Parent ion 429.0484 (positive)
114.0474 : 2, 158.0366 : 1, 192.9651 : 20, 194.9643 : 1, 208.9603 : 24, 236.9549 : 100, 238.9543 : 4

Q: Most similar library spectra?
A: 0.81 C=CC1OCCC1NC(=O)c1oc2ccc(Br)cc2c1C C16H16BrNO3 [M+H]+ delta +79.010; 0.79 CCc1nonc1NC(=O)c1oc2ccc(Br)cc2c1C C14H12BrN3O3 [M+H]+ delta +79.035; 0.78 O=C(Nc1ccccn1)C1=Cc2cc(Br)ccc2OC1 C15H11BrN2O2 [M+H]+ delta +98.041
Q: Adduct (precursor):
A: [M+H]+
Q: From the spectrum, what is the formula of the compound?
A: C17H21BrN2O4S
Q: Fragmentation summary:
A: 236.9549 C10H6BrO2+, 208.9603 C9H6BrO+, 192.9651 C9H6Br+
Q: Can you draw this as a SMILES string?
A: CCS(=O)(=O)N1CCC(NC(=O)C2=Cc3cc(Br)ccc3OC2)CC1
Q: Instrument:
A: Bruker timsTOF Pro 2
Q: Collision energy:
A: 40 eV
Q: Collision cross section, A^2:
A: 191.8
